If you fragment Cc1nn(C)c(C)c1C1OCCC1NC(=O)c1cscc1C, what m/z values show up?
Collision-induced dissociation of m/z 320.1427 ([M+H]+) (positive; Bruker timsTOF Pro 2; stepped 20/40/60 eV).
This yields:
Peak m/z	Relative intensity	label
125.006	999	C6H5OS+
210.059	336	C10H12NO2S+
320.144	144	C16H22N3O2S+
178.135	123	C10H16N3+
97.012	110	C5H5S+
111.093	97	C6H11N2+
CCS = 176.3
